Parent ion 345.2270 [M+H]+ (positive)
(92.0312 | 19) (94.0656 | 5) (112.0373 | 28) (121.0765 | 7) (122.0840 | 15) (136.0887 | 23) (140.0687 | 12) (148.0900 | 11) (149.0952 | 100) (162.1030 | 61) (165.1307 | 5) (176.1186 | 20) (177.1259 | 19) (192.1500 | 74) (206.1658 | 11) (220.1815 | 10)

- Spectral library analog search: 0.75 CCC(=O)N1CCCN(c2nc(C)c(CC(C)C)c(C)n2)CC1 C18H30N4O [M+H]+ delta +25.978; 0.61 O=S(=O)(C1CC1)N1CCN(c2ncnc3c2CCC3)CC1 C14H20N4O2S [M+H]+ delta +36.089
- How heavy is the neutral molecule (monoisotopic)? 344.2188
- Neutral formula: C17H27F3N4
- What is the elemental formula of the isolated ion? C17H28F3N4+
- Annotate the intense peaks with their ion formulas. 192.1500 C11H18N3+; 177.1259 C10H15N3+; 176.1186 C10H14N3+; 162.1030 C9H12N3+; 149.0952 C8H11N3+; 136.0887 C7H10N3+; 112.0373 C3H5F3N+; 92.0312 C3H4F2N+
- Detected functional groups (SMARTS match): tertiary amine, pyrimidine, trifluoromethyl
- Name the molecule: 1-[4,6-dimethyl-5-(2-methylpropyl)pyrimidin-2-yl]-4-(2,2,2-trifluoroethyl)-1,4-diazepane
- Putative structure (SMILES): Cc1nc(N2CCCN(CC(F)(F)F)CC2)nc(C)c1CC(C)C
- MS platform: Bruker timsTOF Pro 2
- CE: 60 eV
